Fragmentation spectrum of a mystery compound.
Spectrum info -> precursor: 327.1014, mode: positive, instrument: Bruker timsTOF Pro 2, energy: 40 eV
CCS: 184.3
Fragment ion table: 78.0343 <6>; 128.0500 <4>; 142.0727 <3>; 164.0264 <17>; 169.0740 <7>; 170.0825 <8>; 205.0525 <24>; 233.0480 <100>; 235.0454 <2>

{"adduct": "[M+H]+", "formula": "C17H15ClN4O", "name": "4-(4-chloro-3,5-dimethyl-1H-pyrazol-1-yl)-N-(pyridin-2-yl)benzamide", "smiles": "n1c(C)c(Cl)c(C)n1-c1ccc(C(=O)Nc2ccccn2)cc1"}
